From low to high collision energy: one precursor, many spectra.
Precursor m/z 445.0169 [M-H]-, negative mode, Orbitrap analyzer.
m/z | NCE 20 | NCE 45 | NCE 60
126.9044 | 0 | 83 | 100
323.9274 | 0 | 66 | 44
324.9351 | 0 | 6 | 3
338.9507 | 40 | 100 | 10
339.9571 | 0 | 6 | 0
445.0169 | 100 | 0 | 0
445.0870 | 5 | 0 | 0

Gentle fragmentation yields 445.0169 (C18H14IN4O2-) as the main ion, while stronger fragmentation makes 126.9044 (I-) the main ion.
Exercise: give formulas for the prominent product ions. 338.9507 C11H6IN3O2-; 323.9274 C10H3IN3O2-; 126.9044 I-
MolecularFormula: C18H15IN4O2
Annotation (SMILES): COc1cc2c(cc1I)ncc1[nH]c(=O)n(C(C)c3ccccn3)c12
